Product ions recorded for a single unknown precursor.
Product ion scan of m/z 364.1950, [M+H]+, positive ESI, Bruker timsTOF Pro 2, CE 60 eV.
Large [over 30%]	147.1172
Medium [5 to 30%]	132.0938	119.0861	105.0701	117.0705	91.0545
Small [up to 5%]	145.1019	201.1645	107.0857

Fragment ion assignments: 201.1645 C15H21+; 147.1172 C11H15+; 145.1019 C11H13+; 132.0938 C10H12+; 119.0861 C9H11+; 117.0705 C9H9+
Suggest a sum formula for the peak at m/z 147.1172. C11H15+
The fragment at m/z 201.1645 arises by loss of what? C5H9NO3S
So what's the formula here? C20H29NO3S
Functional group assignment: amide; sulfone; benzene ring
Annotated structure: CC(C)(C)c1ccc(C2(C(=O)NC3CCS(=O)(=O)C3)CCCC2)cc1
